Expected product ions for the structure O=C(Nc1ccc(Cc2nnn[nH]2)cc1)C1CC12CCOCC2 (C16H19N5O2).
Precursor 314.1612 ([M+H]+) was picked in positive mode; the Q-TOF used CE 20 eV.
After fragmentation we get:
77.0398 8 C6H5+
91.0552 18 C7H7+
93.0710 100 C7H9+
106.0660 43 C7H8N+
121.0655 5 C8H9O+
139.0761 100 C8H11O2+
176.0939 27 C8H10N5+
244.1342 51 C15H18NO2+
286.1558 7
314.1624 19 C16H20N5O2+
